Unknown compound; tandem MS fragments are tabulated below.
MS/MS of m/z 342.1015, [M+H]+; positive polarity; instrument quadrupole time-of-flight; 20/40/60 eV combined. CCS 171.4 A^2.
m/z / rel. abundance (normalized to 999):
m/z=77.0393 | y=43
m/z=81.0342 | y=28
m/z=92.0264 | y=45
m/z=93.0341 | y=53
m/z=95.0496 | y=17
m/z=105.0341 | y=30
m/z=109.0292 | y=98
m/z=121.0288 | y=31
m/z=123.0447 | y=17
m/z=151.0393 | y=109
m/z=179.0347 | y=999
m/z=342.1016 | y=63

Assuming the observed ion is [M+H]+, M is 342.1015 - 1.0073 = 341.0942 Da.
77 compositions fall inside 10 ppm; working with C15H19NO6S (+2.7 ppm; RDBE 7).
Taking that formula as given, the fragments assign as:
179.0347 C9H7O4+, loss of C6H13NO2S
151.0393 C8H7O3+, loss of C7H13NO3S
121.0288 C7H5O2+, loss of C8H15NO4S
93.0341 C6H5O+, loss of C9H15NO5S
92.0264 C6H4O+, loss of C9H16NO5S
77.0393 C6H5+, loss of C9H15NO6S; phenyl
These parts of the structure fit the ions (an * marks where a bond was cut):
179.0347 *C(=O)c1cccc(OCC(=O)O)c1
151.0393 *c1cccc(OCC(=O)O)c1
121.0288 *Oc1cccc(C(*)=O)c1
93.0341 *Oc1cccc(*)c1
Which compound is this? 2-[3-(6-methyl-1,1-dioxo-1lambda6,4-thiazepane-4-carbonyl)phenoxy]acetic acid, C15H19NO6S, SMILES CC1CN(C(=O)c2cccc(OCC(=O)O)c2)CCS(=O)(=O)C1.
Stereo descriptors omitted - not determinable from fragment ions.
